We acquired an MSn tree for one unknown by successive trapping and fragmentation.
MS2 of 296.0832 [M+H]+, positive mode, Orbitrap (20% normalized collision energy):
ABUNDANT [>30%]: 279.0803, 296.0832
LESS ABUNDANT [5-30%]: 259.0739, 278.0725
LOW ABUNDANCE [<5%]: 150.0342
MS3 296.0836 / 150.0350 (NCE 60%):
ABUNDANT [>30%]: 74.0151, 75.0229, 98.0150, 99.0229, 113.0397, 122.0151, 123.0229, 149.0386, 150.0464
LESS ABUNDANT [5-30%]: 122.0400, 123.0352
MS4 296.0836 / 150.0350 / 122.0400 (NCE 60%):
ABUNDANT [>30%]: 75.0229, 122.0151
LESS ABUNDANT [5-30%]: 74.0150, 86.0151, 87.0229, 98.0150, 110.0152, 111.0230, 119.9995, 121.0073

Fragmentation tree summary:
C16H11FN3O2+, minus C8H6N2O gives C8H5FNO+, minus CO gives C7H5FN+
Question: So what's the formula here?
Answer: C16H10FN3O2
Question: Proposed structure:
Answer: c1c(F)ccc2[nH]c(O)c(-c3[nH]c4ccccc4c3N=O)c12
Question: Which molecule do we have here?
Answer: 5'-fluoroindirubinoxime
